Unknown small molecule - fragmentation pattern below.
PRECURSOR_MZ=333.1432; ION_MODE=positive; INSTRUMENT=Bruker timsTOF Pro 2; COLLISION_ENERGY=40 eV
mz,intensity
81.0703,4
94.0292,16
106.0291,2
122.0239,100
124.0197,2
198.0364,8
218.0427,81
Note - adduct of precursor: [M+H]+. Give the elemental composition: C15H19F3N2O3. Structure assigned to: N-{[1-(hydroxymethyl)cyclobutyl]methyl}-2-[(1,1,1-trifluoropropan-2-yl)oxy]pyridine-3-carboxamide. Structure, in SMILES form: CC(Oc1ncccc1C(=O)NCC1(CO)CCC1)C(F)(F)F.
